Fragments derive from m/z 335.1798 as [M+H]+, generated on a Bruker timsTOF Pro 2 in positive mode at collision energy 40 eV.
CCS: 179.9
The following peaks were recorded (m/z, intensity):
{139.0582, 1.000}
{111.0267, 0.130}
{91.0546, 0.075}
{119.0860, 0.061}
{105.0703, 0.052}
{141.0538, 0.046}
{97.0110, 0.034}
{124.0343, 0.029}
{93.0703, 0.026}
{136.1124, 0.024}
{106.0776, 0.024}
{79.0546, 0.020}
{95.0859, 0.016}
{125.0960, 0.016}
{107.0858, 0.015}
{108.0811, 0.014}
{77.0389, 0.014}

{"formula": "C18H26N2O2S", "smiles": "Cc1cc(C(C)NC(=O)NCC23CC2COC32CCC2)c(C)s1"}
